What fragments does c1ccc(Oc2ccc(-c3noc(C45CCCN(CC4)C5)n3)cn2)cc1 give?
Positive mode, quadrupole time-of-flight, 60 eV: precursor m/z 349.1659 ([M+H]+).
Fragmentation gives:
mz,intensity
77.039,51
79.054,49
82.065,100
108.081,48
110.097,95
115.055,84
142.065,95
224.082,49
CCS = 201.5
